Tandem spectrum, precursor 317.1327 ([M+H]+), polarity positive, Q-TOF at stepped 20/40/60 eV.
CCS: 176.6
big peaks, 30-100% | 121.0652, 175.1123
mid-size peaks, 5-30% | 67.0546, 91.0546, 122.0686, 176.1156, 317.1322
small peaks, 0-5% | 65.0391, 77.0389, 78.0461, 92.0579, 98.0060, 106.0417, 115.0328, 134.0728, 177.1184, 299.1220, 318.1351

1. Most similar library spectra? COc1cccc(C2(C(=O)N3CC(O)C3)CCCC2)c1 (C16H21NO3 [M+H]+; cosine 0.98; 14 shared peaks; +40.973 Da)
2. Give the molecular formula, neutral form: C17H20N2O2S
3. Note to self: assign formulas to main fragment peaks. 175.1123 C12H15O+, 121.0652 C8H9O+, 91.0546 C7H7+
4. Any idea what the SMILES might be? COc1cccc(C2(C(=O)NCc3nccs3)CCCC2)c1
